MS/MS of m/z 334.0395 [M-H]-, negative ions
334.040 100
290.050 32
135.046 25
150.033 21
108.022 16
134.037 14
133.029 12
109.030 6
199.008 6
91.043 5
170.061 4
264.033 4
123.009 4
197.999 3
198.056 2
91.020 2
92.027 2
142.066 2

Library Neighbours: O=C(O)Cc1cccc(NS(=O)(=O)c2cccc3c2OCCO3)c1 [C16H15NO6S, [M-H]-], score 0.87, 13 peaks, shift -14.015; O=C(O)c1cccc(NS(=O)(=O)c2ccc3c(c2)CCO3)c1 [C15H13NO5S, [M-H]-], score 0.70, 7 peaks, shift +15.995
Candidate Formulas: C15H13NO6S (+1.2 ppm), C16H15ClNO3P (-3.1 ppm), C12H17NO6S2 (-8.8 ppm); 92 CHNOPSFCl formulas within 10 ppm
Formula: C15H13NO6S
Neutral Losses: CO2 (carbon dioxide) to 290.050
Groups: carboxylic acid; aniline nitrogen; sulfonamide; benzene ring
Smiles: O=C(O)c1cccc(NS(=O)(=O)c2cccc3c2OCCO3)c1
Instrument: Bruker timsTOF Pro 2
Collision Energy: stepped 20/40/60 eV
Ccs: 169.8
